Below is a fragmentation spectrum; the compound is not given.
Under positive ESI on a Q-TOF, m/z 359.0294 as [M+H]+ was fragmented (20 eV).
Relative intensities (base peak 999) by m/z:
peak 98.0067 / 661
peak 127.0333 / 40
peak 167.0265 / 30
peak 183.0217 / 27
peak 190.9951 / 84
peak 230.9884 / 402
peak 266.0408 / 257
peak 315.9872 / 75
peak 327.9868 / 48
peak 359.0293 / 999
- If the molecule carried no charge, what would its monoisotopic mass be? 358.0213
- Formula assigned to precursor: C14H16ClN2O3S2+
- Note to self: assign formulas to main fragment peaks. 315.9872 C12H11ClNO3S2+; 230.9884 C9H8ClO3S+; 98.0067 C4H4NS+
- Give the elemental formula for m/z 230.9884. C9H8ClO3S+
- Chemical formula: C14H15ClN2O3S2
- Sum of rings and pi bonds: 8
- Tentative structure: CC1Cc2cc(S(=O)(=O)N(C)Cc3nccs3)cc(Cl)c2O1
